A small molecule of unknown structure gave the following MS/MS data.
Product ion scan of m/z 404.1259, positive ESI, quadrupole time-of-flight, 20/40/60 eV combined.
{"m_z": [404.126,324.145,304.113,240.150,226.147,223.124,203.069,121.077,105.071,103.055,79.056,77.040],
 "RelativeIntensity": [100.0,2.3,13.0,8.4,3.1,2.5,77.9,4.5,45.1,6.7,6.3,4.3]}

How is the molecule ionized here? [M+H]+. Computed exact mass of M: 403.1177. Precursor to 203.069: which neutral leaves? C7H11N3O2S. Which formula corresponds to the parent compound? C17H20F3N3O3S. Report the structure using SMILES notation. c1ccc(CNS(=O)(=O)c2cn3c(n2)CCCC3)cc1COCC(F)(F)F.
